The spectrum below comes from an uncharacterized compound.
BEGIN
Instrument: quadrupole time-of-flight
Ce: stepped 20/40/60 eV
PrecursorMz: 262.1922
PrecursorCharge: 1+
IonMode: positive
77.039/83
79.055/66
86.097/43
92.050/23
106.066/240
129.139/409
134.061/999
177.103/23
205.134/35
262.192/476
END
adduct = [M+H]+
formula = C15H23N3O
smiles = CCC1CN(C)CCN1C(=O)Cc1ccc(C)nc1
